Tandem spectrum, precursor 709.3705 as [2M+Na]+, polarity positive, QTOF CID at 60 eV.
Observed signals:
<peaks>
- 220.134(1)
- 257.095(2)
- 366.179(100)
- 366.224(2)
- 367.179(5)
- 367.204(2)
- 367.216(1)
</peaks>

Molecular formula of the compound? C19H25N3O3. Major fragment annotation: 366.179 C19H25N3NaO3+. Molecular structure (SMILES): CC(C)C1(O)CCN(C(=O)CCn2cnc3ccccc3c2=O)CC1.
